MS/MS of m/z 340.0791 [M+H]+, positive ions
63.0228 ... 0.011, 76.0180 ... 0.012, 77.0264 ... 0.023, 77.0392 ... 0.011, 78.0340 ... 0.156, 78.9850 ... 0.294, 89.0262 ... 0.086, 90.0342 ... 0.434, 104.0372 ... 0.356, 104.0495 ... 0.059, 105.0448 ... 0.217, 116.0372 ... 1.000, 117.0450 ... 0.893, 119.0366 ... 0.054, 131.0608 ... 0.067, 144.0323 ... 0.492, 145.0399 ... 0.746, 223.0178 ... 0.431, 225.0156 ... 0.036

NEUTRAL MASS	339.0711
FORMULA	C14H17N3O3S2
PRECURSOR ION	C14H18N3O3S2+
FRAGMENTS	223.0178 C9H7N2O3S+, 145.0399 C8H5N2O+, 144.0323 C8H4N2O+, 117.0450 C7H5N2+, 116.0372 C7H4N2+
SMILES	CS(=O)(=O)c1nc(C(=O)N2CCCSCC2)c2ccccn12
INSTRUMENT	Bruker timsTOF Pro 2
COLLISION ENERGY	60 eV
CCS	175.0
